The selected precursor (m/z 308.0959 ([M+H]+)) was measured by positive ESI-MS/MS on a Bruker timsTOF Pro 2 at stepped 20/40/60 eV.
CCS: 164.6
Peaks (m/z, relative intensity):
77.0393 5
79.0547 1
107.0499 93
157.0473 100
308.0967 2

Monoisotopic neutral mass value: 307.0881. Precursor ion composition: C13H12F2N5O2+. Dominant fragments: 157.0473 C8H7F2O+. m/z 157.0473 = C8H7F2O+. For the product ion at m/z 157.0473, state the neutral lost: C5H5N5O. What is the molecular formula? C13H11F2N5O2. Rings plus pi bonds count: 10. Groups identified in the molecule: benzene ring, pyrazole. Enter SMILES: Cn1ncc2c(=O)n(Cc3ccc(OC(F)F)cc3)nnc21.
